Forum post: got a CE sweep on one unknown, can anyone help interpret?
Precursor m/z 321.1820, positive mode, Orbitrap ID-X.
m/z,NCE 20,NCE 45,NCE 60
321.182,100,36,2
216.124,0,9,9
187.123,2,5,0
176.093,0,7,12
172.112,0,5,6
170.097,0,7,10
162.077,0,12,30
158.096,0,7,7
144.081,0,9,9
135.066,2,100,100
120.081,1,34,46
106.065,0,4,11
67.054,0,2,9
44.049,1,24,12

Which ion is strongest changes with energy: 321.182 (C18H21N6+) at the low end, 135.066 (C6H7N4+) at the high end.
1. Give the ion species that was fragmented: [M+H]+
2. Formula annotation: C18H20N6
3. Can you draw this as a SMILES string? Cn1ncc2c(N3CC4CN(c5ccccc5)CC4C3)ncnc21
